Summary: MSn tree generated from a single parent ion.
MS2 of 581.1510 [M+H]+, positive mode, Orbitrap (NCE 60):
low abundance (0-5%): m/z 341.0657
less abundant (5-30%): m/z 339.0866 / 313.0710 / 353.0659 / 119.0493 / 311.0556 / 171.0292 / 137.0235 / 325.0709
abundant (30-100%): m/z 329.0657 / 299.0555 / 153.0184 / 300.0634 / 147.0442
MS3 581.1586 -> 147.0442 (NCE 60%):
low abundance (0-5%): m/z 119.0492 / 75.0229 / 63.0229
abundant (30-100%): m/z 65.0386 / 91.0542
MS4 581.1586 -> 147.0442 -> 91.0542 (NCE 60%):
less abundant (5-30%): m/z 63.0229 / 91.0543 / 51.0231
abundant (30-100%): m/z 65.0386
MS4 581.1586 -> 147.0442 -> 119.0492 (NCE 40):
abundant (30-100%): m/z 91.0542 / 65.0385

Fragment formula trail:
C26H29O15+ -(C17H22O13)-> C9H7O2+ -(C2O2)-> C7H7+
C26H29O15+ -(C17H22O13)-> C9H7O2+ -(CO)-> C8H7O+
1. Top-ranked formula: C26H28O15
2. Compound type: Flavonoids / Flavonoid glycosides
3. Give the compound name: 2''-O-beta-D-Xylopyranosylorientin
4. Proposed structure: C(O)C1OC(c2c(O)cc(O)c3c(=O)cc(-c4ccc(O)c(O)c4)oc23)C(OC2OCC(O)C(O)C2O)C(O)C1O
